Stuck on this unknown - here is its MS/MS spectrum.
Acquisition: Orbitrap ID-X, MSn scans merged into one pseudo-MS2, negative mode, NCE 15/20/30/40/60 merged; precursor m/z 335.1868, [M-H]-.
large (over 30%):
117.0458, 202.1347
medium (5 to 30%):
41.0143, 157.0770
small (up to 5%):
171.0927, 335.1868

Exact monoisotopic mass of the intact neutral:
336.1950
What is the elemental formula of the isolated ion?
C20H23N4O-
What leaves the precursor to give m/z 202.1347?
C8H7NO
Determine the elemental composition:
C20H24N4O
Rings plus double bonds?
11
Top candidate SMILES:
CCC(C)C(NC(=O)NCc1ccccc1)c1nc2ccccc2[nH]1
